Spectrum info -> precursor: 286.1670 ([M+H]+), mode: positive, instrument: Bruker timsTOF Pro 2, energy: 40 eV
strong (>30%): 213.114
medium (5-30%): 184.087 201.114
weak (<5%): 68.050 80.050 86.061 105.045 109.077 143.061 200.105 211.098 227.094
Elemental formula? C15H19N5O. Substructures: amide, aniline nitrogen, pyridine, pyrimidine. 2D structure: CNC(=O)CCNc1nc(-c2ccncc2)nc(C)c1C. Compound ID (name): 3-{[5,6-dimethyl-2-(pyridin-4-yl)pyrimidin-4-yl]amino}-N-methylpropanamide.
